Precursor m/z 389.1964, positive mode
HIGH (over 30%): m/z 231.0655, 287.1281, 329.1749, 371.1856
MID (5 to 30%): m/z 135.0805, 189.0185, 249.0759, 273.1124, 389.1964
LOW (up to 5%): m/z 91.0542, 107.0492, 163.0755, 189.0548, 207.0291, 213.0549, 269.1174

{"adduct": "[M+H]+", "neutral_mass": "388.1886", "formula": "C22H28O6", "fragments": "371.1856 C22H27O5+; 329.1749 C20H25O4+; 287.1281 C17H19O4+", "smiles": "CCCC(CC(=O)O)c1c(O)c2c(c3c1OC(C)(C)C=C3)OC(C)C(C)C2=O", "name": "Calolongic acid", "main_genus": "Calophyllum", "instrument": "Orbitrap ID-X, MSn scans merged into one pseudo-MS2", "collision_energy": "stepped or merged NCE 20/30/40/60"}
